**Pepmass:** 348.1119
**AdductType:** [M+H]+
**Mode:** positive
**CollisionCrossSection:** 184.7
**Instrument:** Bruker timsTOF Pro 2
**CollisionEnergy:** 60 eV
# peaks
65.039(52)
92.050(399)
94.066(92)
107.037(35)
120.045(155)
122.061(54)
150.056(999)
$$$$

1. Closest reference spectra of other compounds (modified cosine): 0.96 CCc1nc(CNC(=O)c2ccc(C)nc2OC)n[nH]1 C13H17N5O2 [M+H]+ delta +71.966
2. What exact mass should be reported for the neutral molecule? 347.1037
3. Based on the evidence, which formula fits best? C17H18ClN3O3
4. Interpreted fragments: 150.056 C8H8NO2+, 122.061 C7H8NO+, 120.045 C7H6NO+, 94.066 C6H8N+, 92.050 C6H6N+
5. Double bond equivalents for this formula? 10
6. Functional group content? amide; benzene ring; pyridine; aryl chloride
7. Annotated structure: N(C(=O)c1ccc(C)n(C)c1=O)c1ccc(Cl)c(C(=O)N(C)C)c1
